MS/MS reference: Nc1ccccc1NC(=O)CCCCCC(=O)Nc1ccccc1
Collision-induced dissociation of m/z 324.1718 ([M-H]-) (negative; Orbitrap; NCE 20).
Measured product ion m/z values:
strong (>30%): 306.161 [C19H20N3O-]
medium (5-30%): 97.066 [C6H9O-] 133.041 [C7H5N2O-] 213.103 [C13H13N2O-] 324.171 [C19H22N3O2-]
